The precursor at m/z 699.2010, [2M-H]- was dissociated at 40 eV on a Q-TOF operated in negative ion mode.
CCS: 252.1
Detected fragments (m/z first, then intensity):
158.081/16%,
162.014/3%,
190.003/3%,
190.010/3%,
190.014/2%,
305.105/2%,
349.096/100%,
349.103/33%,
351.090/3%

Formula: C17H19ClN2O4
Smiles: OC(=O)C(NC(=O)Cc1c[nH]c2ccc(Cl)cc12)C1CCCOC1
